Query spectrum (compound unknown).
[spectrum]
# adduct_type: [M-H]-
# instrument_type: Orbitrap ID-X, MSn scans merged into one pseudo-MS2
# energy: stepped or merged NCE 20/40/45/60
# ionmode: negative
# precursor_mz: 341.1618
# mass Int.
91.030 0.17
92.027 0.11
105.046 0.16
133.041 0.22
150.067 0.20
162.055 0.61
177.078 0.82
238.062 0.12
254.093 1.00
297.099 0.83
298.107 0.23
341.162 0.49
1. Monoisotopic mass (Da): 342.1692
2. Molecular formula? C18H22N4O3
3. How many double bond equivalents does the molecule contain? 10
4. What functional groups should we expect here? amide; lactam; benzene ring; pyrazole
5. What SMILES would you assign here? CC(C)Oc1ccc(C(=O)Nc2nn(C)c3c2C(C)CC(=O)N3)cc1
